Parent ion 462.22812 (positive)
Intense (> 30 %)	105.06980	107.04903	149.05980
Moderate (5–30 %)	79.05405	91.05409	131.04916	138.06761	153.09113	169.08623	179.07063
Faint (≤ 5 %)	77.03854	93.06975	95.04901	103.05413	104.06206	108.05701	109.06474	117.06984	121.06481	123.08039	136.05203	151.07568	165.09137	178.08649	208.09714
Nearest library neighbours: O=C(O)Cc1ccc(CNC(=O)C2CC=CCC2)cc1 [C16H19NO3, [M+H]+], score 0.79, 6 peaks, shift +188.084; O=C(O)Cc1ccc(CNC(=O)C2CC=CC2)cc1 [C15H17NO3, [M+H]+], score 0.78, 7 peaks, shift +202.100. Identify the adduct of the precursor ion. [M+H]+. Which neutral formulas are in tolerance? C28H31NO5 (+1.3 ppm), C29H32FNOS (+4.3 ppm), C19H36ClF3N3O2P (+4.9 ppm); 73 CHNOPSFCl formulas within 5 ppm. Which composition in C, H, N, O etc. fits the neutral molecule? C28H31NO5. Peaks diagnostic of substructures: 91.05409 = benzyl/tropylium. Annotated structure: COc1cc(C(=O)N(CCCc2ccccc2)Cc2ccc(CC(=O)O)cc2)cc(OC)c1C. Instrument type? Orbitrap ID-X. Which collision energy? 60% (normalized).
